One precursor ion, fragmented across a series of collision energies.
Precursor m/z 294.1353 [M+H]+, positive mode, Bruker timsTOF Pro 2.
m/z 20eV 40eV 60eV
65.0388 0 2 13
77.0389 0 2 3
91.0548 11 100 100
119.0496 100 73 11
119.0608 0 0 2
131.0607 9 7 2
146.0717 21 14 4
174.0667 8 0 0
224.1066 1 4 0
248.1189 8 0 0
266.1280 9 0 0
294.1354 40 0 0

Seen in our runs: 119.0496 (C8H7O+) tops the low-energy scan, 91.0548 (C7H7+) tops the high-energy scan.
Annotate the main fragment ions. 119.0496 C8H7O+, 91.0548 C7H7+. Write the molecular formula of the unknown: C16H15N5O. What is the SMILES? Cc1cccc(C(=O)Nc2cccc(-n3cnnn3)c2C)c1.
